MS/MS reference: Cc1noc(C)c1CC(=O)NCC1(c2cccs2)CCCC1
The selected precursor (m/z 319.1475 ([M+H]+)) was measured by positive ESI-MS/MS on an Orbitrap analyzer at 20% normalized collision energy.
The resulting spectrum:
319.148 999 C17H23N2O2S+
155.081 406 C7H11N2O2+
165.073 291 C10H13S+
97.011 256 C5H5S+
138.055 183 C7H8NO2+
235.144 179 C13H19N2O2+
167.082 137 C8H11N2O2+
98.096 114 C6H12N+
182.100 56 C10H16NS+
110.060 55 C6H8NO+
180.984 51
162.974 36
